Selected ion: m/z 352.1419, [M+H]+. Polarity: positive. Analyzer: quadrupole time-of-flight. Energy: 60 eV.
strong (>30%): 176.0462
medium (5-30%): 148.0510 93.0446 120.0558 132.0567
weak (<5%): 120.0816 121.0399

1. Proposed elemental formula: C18H17N5O3
2. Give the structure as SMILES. Cn1ncc2c(O)c(C(=O)NCC(=O)N3CCc4ccccc43)cnc21
